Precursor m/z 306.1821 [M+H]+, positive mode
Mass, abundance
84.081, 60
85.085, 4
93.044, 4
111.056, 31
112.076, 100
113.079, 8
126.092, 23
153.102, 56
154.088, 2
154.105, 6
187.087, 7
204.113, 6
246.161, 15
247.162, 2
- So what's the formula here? C16H23N3O3
- Key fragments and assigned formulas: 153.102 C8H13N2O+, 112.076 C6H10NO+, 84.081 C5H10N+
- SMILES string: CCCn1cc(NC(=O)C2CCCN(C(C)=O)C2)ccc1=O
- Which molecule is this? 1-acetyl-N-(6-oxo-1-propyl-1,6-dihydropyridin-3-yl)piperidine-3-carboxamide
- Which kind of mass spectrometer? Bruker timsTOF Pro 2
- Collision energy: 40 eV
- CCS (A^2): 173.8
